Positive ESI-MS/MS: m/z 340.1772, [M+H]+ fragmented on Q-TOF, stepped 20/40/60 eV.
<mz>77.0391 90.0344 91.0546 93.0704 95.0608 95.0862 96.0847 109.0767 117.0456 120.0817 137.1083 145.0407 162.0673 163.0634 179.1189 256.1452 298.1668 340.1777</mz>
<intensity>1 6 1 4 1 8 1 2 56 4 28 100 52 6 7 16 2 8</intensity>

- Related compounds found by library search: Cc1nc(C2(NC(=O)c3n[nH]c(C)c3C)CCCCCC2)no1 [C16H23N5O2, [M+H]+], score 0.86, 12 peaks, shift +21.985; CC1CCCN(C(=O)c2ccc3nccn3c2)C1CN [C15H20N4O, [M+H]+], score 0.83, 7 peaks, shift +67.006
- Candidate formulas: C18H21N5O2 (+1.2 ppm), C15H25ClF3N3 (+3.0 ppm), C10H26ClN9S (-6.2 ppm), C15H31ClNO3P (-9.1 ppm), C16H31Cl2NO2 (-9.6 ppm); 33 CHNOPSFCl formulas within 10 ppm
- What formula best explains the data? C18H21N5O2
- Does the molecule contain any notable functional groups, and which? amide; pyrimidine
- Candidate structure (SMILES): Cc1nc(C2(NC(=O)c3cc4cccn4cn3)CCCCCC2)no1
